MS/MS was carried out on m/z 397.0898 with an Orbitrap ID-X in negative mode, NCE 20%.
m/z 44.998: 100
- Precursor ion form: [M+HCOO]-
- Candidate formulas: C16H20N2O3S2 (+0.2 ppm), C16H12N6O4 (-1.2 ppm), C9H18ClN8O3P (-3.4 ppm), C21H17FO2S (-4.9 ppm); 62 CHNOPSFCl formulas within 5 ppm
- what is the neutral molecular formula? C16H20N2O3S2
- Determine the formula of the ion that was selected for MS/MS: C17H21N2O5S2-
- Structural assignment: O=S1(=O)CC(O)C(N2CCC(c3nc4ccccc4s3)CC2)C1
